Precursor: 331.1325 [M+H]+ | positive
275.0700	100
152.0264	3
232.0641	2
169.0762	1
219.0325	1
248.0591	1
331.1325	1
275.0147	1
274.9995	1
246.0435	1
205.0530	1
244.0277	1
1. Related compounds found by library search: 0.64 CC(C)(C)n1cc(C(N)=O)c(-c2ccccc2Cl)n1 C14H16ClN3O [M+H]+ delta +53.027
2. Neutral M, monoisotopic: 330.1247
3. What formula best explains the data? C17H19ClN4O
4. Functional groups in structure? benzene ring, pyrazole, aryl chloride
5. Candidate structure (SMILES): CCCCOc1nnc(C)c2c(C)n(-c3ccccc3Cl)nc12
6. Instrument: Orbitrap ID-X
7. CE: 45% (normalized)
